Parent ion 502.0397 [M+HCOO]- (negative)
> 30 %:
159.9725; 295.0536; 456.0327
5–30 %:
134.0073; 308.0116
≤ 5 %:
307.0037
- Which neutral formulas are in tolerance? C20H13ClFN5O3S (+0.7 ppm), C22H17Cl2N3O2S (-0.8 ppm), C22H10F3NO7 (+1.2 ppm); 189 CHNOPSFCl formulas within 5 ppm
- What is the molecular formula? C22H17Cl2N3O2S
- Which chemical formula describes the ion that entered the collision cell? C23H18Cl2N3O4S-
- Functional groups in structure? urea; benzene ring; thiazole; aryl chloride
- Proposed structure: Cc1cc(OCc2nc3ccccc3s2)ccc1NC(=O)Nc1ccc(Cl)c(Cl)c1
- Common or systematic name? diflapolin
- Which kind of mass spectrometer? Orbitrap ID-X
- Energy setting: NCE 15
